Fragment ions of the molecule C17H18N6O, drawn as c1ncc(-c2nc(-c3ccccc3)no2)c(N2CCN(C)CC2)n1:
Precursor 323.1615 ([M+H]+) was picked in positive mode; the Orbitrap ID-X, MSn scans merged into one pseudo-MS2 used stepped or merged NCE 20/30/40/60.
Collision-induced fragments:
323.1612:513[C17H19N6O+] 205.1084:176 166.0611:999 162.0661:199 148.0504:148 146.0711:225[C8H8N3+] 70.0649:194[C4H8N+] 52.0181:183[C3H2N+]
